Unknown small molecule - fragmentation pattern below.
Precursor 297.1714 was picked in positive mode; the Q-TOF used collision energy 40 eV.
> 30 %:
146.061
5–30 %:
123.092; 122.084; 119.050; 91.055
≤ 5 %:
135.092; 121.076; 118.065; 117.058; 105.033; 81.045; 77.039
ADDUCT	[M+H]+
FORMULA	C17H20N4O
SMILES	COc1ccc(CNCC2CCCn3ccnc32)cc1C#N
